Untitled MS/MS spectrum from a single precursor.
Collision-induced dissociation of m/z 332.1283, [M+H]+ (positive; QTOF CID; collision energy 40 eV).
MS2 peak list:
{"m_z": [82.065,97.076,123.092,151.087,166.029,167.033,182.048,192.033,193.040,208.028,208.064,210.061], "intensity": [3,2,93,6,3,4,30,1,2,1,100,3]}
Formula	C16H18ClN5O
Smiles	Cc1cc(C)n(C(C)C(=O)Nc2nc3cccc(Cl)c3n2C)n1
